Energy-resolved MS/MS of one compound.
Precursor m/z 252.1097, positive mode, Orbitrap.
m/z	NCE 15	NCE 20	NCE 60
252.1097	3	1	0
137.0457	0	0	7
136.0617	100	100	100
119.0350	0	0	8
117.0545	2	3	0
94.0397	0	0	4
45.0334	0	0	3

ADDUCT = [M+H]+
FRAGMENTS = 136.0617 C5H6N5+
FORMULA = C10H13N5O3
NP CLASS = Carbohydrates; Nucleosides
NAME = 2'-deoxyadenosine
SMILES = C1(n2cnc3c(N)ncnc32)CC(O)C(CO)O1
REPORTED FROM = Homo sapiens, Escherichia coli, Ctenodiscus crispatus
